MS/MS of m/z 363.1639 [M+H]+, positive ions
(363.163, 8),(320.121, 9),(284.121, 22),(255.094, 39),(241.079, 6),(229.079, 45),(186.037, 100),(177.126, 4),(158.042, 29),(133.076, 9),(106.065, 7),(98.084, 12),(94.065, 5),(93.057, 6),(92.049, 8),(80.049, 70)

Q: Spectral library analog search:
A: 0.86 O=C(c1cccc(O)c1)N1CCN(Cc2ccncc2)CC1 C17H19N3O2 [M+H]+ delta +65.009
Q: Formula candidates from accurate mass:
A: C21H22N4S (+0.3 ppm), C18H20F2N4O2 (+3.3 ppm), C21H19FN4O (+6.4 ppm); 79 CHNOPSFCl formulas within 10 ppm
Q: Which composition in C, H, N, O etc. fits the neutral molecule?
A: C18H20F2N4O2
Q: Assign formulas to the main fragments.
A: 284.121 C13H16F2N3O2+; 255.094 C12H13F2N2O2+; 229.079 C10H11F2N2O2+; 186.037 C8H6F2NO2+; 158.042 C7H6F2NO+; 133.076 C8H9N2+; 98.084 C5H10N2+; 80.049 C5H6N+
Q: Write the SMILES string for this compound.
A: O=C(c1ccnc(OCC(F)F)c1)N1CCN(Cc2ccncc2)CC1
Q: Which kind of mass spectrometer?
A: Bruker timsTOF Pro 2
Q: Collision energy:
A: 40 eV
Q: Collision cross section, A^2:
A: 178.8
